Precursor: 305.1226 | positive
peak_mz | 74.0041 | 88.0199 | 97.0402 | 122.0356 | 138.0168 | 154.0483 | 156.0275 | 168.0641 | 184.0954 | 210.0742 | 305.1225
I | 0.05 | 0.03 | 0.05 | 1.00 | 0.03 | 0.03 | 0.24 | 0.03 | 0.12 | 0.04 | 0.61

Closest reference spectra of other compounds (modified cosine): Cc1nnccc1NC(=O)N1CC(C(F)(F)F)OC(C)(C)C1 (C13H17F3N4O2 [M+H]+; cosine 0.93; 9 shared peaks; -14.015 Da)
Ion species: [M+H]+
State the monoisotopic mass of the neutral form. 304.1147
What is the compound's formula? C12H15F3N4O2
Main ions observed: 210.0742 C8H11F3NO2+; 184.0954 C7H13F3NO+; 156.0275 C4H5F3NO2+; 154.0483 C5H7F3NO+; 138.0168 C4H3F3NO+
Functional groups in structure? urea; morpholine; trifluoromethyl
What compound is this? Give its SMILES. CC1(C)CN(C(=O)Nc2ccnnc2)CC(C(F)(F)F)O1
Compound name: 2,2-dimethyl-N-(pyridazin-4-yl)-6-(trifluoromethyl)morpholine-4-carboxamide
Instrument: Bruker timsTOF Pro 2
Energy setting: stepped 20/40/60 eV
Collision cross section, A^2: 171.5
